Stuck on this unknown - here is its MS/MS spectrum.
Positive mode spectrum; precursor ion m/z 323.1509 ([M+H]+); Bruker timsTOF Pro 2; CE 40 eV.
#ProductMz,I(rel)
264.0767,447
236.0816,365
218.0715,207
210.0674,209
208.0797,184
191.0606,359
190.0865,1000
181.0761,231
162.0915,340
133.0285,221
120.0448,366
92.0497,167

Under [M+H]+, neutral M equals 323.1509 - 1.0073 = 322.1436 Da.
Got 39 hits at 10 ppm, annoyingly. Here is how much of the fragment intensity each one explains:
C9H20FN8O2P +1.7 ppm, 85%
C18H18N4O2 +2.0 ppm, 96%
C13H19ClN8 +4.7 ppm, 76%
C11H15FN10O +6.8 ppm, 90%
Final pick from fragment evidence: C18H18N4O2, at +2.0 ppm, RDBE 12.
Consistent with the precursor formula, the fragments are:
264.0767 C15H10N3O2+, loss of C3H9N
236.0816 C14H10N3O+, loss of C4H9NO
190.0865 C11H12NO2+, loss of C7H7N3
162.0915 C10H12NO+, loss of C8H7N3O
120.0448 C7H6NO+, loss of C11H13N3O
Explained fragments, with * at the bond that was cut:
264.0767 *C(=O)c1cccc(C(=O)Nc2cccc3cn[nH]c23)c1
236.0816 *c1cccc(C(=O)Nc2cccc3cn[nH]c23)c1
190.0865 *C(=O)c1cccc(C(=O)NCCC)c1
162.0915 *c1cccc(C(=O)NCCC)c1
Solution: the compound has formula C18H18N4O2 and SMILES CCCNC(=O)c1cccc(C(=O)Nc2cccc3cn[nH]c23)c1.
